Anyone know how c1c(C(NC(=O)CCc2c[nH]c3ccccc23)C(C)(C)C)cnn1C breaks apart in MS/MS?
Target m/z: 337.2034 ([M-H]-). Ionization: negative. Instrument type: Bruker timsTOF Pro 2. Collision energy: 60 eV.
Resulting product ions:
mz,intensity
144.0825,12
142.0652,62
118.0405,4
116.0479,13
81.0458,100
79.0303,7
65.0152,6
Ion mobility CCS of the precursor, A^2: 178.9
